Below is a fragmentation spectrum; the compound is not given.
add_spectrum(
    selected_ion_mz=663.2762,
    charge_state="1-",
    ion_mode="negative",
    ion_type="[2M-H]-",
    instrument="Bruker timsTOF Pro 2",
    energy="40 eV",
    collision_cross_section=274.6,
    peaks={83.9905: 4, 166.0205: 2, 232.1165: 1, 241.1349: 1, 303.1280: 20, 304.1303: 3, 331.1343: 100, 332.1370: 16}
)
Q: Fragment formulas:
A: 331.1343 C15H19N6OS-; 83.9905 C3H2NS-
Q: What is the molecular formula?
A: C15H20N6OS
Q: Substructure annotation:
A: amide; thiazole
Q: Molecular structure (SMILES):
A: CC1(C)C(C=C(C)C)C1C(=O)NCc1nc(-c2nn[nH]n2)cs1
